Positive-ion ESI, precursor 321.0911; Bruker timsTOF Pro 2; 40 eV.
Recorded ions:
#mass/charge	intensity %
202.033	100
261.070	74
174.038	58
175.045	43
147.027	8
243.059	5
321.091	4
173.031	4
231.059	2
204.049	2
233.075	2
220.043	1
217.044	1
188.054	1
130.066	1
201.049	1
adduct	[M+H]+
formula	C15H16N2O4S
smiles	COC(CNC(=O)c1ccc(-c2cccs2)nc1C)C(=O)O
